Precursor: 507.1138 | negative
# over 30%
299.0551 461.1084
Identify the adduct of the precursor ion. [M+HCOO]-
Which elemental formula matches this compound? C22H22O11
Note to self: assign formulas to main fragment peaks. 461.1084 C22H21O11-, 299.0551 C16H11O6-
Compound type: Isoflavonoids
Which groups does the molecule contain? phenol, alcohol, methoxy, glycoside, benzene ring
In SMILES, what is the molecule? COc1c(OC2OC(CO)C(O)C(O)C2O)cc2occ(-c3ccc(O)cc3)c(=O)c2c1O
Name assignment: Tectoridin
Name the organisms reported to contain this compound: Iris domestica, Iris tectorum, Pueraria montana, Iris spuria, among others
Which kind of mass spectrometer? Orbitrap ID-X
Collision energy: 20% (normalized)
